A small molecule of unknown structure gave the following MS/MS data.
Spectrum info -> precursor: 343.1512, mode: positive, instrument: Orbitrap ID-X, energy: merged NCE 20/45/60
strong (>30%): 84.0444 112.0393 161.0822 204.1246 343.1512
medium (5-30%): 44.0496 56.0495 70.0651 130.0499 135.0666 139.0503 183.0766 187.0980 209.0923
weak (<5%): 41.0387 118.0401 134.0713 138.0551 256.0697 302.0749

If [M+H]+ is correct, the neutral compound is 343.1512 - 1.0073 = 342.1439 Da.
Mass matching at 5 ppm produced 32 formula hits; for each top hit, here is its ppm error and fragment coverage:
C16H18N6O3 -0.3 ppm, 99%
C10H19N10O2P +2.7 ppm, 86%
C13H19FN6O4 -3.7 ppm, 98%
We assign C16H18N6O3, which fits the MS/MS peaks best (-0.3 ppm; RDBE = 11).
Candidate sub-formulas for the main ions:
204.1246 C10H14N5+, loss of C6H5NO3
187.0980 C10H11N4+, loss of C6H8N2O3
183.0766 C8H11N2O3+, loss of C8H8N4
161.0822 C8H9N4+, loss of C8H10N2O3
112.0393 C5H6NO2+, loss of C11H13N5O
84.0444 C4H6NO+, loss of C12H13N5O2
70.0651 C4H8N+, loss of C12H11N5O3; pyrrolinium (proline/pyrrolidine immonium)
Explained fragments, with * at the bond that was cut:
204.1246 *N1CCN(c2ncnc3[nH]ccc23)CC1
187.0980 *CCN(CC*)c1ncnc2[nH]ccc12
112.0393 *CN1C(=O)CCC1=O
What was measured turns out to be O=C(CN1C(=O)CCC1=O)N1CCN(c2ncnc3[nH]ccc23)CC1, i.e. C16H18N6O3.
